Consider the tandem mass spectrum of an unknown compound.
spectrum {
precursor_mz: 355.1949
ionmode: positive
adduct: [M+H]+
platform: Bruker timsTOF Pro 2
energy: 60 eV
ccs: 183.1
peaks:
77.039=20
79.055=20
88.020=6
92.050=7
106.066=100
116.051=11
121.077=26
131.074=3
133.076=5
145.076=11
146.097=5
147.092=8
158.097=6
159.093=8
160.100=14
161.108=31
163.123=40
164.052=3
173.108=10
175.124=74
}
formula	C17H24F2N4O2
rdbe	7
groups	aniline nitrogen, urea, pyridine, pyrrolidine
smiles	N1(c2nc(C)ccc2CNC(=O)N2CCC(OC(F)F)C2)CCCC1
name	(3S)-3-(difluoromethoxy)-N-{[6-methyl-2-(pyrrolidin-1-yl)pyridin-3-yl]methyl}pyrrolidine-1-carboxamide
